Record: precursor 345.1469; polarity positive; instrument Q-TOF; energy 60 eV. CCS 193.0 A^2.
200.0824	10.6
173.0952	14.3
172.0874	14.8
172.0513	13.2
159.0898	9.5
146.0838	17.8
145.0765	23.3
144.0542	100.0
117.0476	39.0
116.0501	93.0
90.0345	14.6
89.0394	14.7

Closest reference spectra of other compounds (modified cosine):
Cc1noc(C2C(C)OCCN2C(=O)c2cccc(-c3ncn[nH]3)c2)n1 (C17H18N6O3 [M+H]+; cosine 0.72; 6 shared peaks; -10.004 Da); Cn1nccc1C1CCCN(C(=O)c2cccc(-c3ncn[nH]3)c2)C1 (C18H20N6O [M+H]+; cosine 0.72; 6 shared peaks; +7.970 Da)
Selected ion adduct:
[M+H]+
Formula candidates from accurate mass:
C19H16N6O (+3.1 ppm), C14H30FO2PS2 (-3.7 ppm), C11H26ClN4O4P (+4.7 ppm), C10H22ClFN6O4 (+6.1 ppm), C18H23F3OS (-7.4 ppm); 66 CHNOPSFCl formulas within 10 ppm
Suggest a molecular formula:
C19H16N6O
Annotated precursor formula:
C19H17N6O+
Note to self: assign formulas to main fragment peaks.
200.0824 C11H10N3O+, 172.0874 C10H10N3+, 172.0513 C9H6N3O+, 145.0765 C9H9N2+, 90.0345 C6H4N+, 89.0394 C7H5+
Output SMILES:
c1(-c2cccc(NC(=O)c3cccc(-c4ncn[nH]4)c3)c2)nccn1C
